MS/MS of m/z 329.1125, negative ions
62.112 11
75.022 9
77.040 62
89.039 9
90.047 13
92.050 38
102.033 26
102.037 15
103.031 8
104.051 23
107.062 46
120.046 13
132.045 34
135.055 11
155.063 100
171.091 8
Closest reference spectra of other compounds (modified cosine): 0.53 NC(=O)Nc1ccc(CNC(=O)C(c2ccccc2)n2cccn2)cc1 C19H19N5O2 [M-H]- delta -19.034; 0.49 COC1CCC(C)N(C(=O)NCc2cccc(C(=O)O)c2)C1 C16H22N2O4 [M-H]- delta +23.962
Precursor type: [M-H]-
Deduce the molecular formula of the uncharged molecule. C15H17F3N2O3
Annotated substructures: carboxylic acid; urea; benzene ring; piperidine; trifluoromethyl
Best-matching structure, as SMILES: O=C(O)c1cccc(CNC(=O)N2CCCC(C(F)(F)F)C2)c1
State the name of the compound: 3-({[(3S)-3-(trifluoromethyl)piperidine-1-carbonyl]amino}methyl)benzoic acid
MS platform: Bruker timsTOF Pro 2
Energy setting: 60 eV
Collision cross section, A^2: 174.5
